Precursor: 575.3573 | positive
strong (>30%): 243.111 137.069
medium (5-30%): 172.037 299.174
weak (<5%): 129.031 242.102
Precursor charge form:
[2M+Na]+
Suggest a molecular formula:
C16H24N2O2
What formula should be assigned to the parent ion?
C32H48N4NaO4+
For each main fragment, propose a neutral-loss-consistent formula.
243.111 C12H16N2NaO2+; 242.102 C12H15N2NaO2+; 172.037 C8H7NNaO2+; 137.069 C5H10N2NaO+; 129.031 C7H6NaO+
Inferred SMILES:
C=CCN(C)C(=O)NCc1ccccc1OC(C)(C)C
What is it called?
1-{[2-(tert-butoxy)phenyl]methyl}-3-methyl-3-(prop-2-en-1-yl)urea
Instrument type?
Bruker timsTOF Pro 2
Which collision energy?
60 eV
CCS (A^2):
231.6
